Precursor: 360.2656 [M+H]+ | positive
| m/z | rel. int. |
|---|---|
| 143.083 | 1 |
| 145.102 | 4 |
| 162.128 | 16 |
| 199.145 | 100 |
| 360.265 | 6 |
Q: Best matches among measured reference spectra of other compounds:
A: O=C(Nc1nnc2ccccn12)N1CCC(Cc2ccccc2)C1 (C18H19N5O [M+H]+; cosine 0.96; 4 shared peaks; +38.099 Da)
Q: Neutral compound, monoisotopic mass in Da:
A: 359.2573
Q: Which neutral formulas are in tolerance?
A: C21H33N3O2 (+2.9 ppm), C16H34ClN7 (+5.3 ppm), C16H31F2N7 (-7.2 ppm), C26H33N (-8.3 ppm); 14 CHNOPSFCl formulas within 10 ppm
Q: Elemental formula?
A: C21H33N3O2
Q: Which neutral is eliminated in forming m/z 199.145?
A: C11H15N
Q: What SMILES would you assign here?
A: O1CCN(CC(C)C)CC1CNC(=O)N1CC(Cc2ccc(C)cc2)C1
Q: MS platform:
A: Bruker timsTOF Pro 2
Q: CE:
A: 20 eV
Q: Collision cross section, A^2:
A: 199.7
